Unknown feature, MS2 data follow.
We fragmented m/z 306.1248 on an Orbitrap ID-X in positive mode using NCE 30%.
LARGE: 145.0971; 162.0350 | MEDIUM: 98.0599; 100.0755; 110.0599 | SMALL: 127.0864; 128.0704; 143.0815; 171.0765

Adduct [M+H]+ -> M = 306.1248 - 1.0073 = 305.1175 Da
Filtering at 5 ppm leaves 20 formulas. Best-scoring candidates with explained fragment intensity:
C15H16FN3O3 -0.2 ppm, 100%
C7H18ClF2N7O2 -1.1 ppm, 86%
C18H15N3O2 +3.6 ppm, 79%
C12H17F2N3O4 -3.9 ppm, 80%
C8H13F2N9O2 +4.9 ppm, 99%
The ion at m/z 171.0765 discriminates the candidates: C15H16FN3O3 gives C7H11N2O3+, while C8H13F2N9O2 offers no subformula.
Fragment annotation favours C15H16FN3O3, with a -0.2 ppm error and RDBE of 9.
Identify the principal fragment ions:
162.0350 C9H5FNO+, loss of C6H12N2O2
145.0971 C6H13N2O2+, loss of C9H4FNO
110.0599 C6H8NO+, loss of C9H9FN2O2
100.0755 C5H10NO+, loss of C10H7FN2O2
98.0599 C5H8NO+, loss of C10H9FN2O2
The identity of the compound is NC(=O)C1(O)CCN(C(=O)c2cc3c(F)cccc3[nH]2)CC1, formula C15H16FN3O3.
